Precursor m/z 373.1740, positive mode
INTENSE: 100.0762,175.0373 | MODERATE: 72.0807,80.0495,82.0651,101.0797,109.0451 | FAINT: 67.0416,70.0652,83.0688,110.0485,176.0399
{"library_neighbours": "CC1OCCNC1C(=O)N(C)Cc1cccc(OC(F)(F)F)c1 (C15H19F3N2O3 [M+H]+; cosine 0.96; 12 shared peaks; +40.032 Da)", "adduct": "[M+H]+", "formula": "C18H23F3N2O3", "smiles": "CC1OCCNC1C(=O)NCC1(c2cccc(OC(F)(F)F)c2)CCC1", "instrument": "Bruker timsTOF Pro 2", "collision_energy": "60 eV", "ccs": "177.7"}
